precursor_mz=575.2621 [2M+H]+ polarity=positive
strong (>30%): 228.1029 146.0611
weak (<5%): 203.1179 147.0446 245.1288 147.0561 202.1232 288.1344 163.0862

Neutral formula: C15H17N3O3. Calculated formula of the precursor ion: C30H35N6O6+. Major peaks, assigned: 245.1288 C14H17N2O2+, 228.1029 C14H14NO2+, 203.1179 C12H15N2O+, 146.0611 C9H8NO+. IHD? 9. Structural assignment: O=C1CC(c2ccc(NC(=O)C3CCC3)cc2)NC(=O)N1. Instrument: Bruker timsTOF Pro 2. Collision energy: 60 eV. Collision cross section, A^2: 233.2.
